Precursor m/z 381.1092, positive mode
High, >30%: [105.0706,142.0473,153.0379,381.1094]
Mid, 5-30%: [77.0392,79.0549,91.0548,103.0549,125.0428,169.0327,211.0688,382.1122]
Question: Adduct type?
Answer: [M+H]+
Question: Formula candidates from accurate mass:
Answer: C13H14ClFN10O (-1.4 ppm), C18H18F2N2O3S (+3.4 ppm), C12H18ClF5N4O2 (-5.1 ppm), C13H21N2O9P (+9.1 ppm); 161 CHNOPSFCl formulas within 10 ppm
Question: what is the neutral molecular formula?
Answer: C18H18F2N2O3S
Question: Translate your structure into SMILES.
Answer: Cc1ccc(S(=O)(=O)NC2CCN(c3c(F)cccc3F)C2=O)c(C)c1
Question: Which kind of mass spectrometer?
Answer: Bruker timsTOF Pro 2
Question: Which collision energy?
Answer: stepped 20/40/60 eV
Question: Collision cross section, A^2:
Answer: 184.0
